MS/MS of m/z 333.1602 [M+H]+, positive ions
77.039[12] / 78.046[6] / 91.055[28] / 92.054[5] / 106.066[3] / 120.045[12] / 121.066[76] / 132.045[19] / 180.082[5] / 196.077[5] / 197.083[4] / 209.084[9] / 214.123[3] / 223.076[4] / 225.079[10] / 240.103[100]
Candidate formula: C21H20N2O2. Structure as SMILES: COc1cccc(CNc2ccccc2C(=O)Nc2ccccc2)c1. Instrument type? Bruker timsTOF Pro 2. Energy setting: stepped 20/40/60 eV. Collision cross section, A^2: 180.6.
